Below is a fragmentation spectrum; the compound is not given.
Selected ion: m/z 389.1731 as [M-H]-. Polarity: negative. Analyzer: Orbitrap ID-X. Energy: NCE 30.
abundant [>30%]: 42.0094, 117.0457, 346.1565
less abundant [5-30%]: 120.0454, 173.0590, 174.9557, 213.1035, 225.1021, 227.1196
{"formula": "C21H22N6O2", "smiles": "O=C(NCc1nnnn1-c1ccccc1)C1CCCCN1C(=O)c1ccccc1"}
